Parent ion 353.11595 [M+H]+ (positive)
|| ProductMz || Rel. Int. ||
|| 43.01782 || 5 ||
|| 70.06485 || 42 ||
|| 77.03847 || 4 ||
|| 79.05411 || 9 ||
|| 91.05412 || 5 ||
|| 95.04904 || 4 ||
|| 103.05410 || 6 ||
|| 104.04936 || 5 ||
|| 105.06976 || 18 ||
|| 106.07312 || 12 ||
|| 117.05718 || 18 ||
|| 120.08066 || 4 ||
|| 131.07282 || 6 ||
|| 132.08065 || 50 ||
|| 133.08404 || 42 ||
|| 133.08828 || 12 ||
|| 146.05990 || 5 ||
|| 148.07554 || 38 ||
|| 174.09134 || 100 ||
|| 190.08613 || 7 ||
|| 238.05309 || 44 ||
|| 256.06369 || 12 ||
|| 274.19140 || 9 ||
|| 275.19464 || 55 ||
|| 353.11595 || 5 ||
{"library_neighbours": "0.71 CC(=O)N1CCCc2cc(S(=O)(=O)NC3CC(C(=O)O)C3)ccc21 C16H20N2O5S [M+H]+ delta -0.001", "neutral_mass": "352.1093", "formula": "C16H20N2O5S", "smiles": "C=CCN(CC(=O)O)S(=O)(=O)c1ccc2c(c1)CCCN2C(C)=O", "instrument": "Orbitrap ID-X, MSn scans merged into one pseudo-MS2", "collision_energy": "merged NCE 15/20/40/60"}
